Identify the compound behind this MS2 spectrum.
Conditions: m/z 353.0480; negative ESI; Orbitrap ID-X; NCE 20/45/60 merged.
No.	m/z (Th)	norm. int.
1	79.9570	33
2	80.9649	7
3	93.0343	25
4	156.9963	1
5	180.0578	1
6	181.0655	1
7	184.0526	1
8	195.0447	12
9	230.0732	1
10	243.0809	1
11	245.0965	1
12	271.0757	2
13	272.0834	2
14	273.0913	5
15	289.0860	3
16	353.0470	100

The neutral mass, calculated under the [M-H]- assumption, is 353.0480 + 1.0073 = 354.0553 Da.
80 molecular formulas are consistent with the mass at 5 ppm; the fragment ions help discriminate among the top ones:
C14H15ClN4O3S -0.2 ppm, 88%
C9H12F2N6O5S -1.5 ppm, 98%
C11H15F5O5S -2.1 ppm, 97%
C19H14O5S -2.6 ppm, 100%
Result: C19H14O5S explains the most MS/MS signal at -2.6 ppm, RDBE 13.
So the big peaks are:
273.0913 C19H13O2-, loss of sulfur trioxide (O3S)
195.0447 C13H7O2-, loss of C6H6O3S
93.0343 C6H5O-, loss of C13H8O4S
80.9649 HO3S-, loss of C19H12O2
79.9570 O3S-, loss of C19H13O2; SO3 radical anion
Everything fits O=C1C=CC(=C(c2ccc(O)cc2)c2ccccc2S(=O)(=O)O)C=C1, a C19H14O5S molecule.
